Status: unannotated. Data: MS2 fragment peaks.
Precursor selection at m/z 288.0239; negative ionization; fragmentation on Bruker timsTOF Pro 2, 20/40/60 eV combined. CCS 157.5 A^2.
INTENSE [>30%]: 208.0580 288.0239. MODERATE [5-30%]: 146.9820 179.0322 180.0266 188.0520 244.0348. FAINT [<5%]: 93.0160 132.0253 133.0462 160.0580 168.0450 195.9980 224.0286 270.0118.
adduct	[M-H]-
formula	C12H10ClF2NO3
smiles	O=C(O)C1CCCN1C(=O)c1cc(F)c(F)cc1Cl
name	1-(2-chloro-4,5-difluorobenzoyl)pyrrolidine-2-carboxylic acid
